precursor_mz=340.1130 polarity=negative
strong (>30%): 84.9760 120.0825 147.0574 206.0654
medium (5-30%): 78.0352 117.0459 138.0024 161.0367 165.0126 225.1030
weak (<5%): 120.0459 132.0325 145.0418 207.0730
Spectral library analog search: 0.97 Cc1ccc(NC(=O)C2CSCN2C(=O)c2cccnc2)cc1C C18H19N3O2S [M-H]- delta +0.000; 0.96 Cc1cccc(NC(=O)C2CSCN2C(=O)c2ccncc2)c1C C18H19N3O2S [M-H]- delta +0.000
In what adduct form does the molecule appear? [M-H]-
Empirical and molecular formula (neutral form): C18H19N3O2S
PRECURSOR_FORMULA: C18H18N3O2S-
Single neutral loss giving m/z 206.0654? C7H6N2O
Assigned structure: Cc1ccc(NC(=O)C2CSCN2C(=O)c2cccnc2)c(C)c1
Instrument: Bruker timsTOF Pro 2
Collision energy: 40 eV
Collision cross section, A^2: 181.9
